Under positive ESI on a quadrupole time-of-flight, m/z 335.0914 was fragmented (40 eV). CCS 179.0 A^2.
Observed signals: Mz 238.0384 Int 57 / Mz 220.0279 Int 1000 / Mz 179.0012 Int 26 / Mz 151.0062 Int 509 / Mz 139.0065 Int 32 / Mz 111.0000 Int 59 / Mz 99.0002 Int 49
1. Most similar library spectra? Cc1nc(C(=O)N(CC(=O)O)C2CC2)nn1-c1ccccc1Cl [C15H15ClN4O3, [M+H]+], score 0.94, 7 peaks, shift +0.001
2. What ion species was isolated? [M+H]+
3. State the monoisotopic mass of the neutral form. 334.0833
4. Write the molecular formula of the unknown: C15H15ClN4O3
5. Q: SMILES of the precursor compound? c1cc(-n2nc(C(=O)N(CC(=O)O)C3CC3)nc2C)ccc1Cl
